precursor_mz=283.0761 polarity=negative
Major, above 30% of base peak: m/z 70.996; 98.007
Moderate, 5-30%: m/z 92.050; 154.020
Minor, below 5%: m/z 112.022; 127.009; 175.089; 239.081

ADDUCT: [M-H]-
CANDIDATE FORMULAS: C12H13F5O2 (-0.7 ppm), C12H16N2O4S (+1.1 ppm), C8H15F2N4O3P (-5.7 ppm), C14H17ClO4 (+6.5 ppm), C16H8N6 (+8.2 ppm); 43 CHNOPSFCl formulas within 10 ppm
FORMULA: C12H16N2O4S
PRECURSOR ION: C12H15N2O4S-
SMILES: C1(N(CC(=O)O)C(=O)c2scnc2C)CCOCC1
NAME: 2-[1-(4-methyl-1,3-thiazol-5-yl)-N-(oxan-4-yl)formamido]acetic acid
INSTRUMENT: Bruker timsTOF Pro 2
COLLISION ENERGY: 40 eV
CCS: 176.9
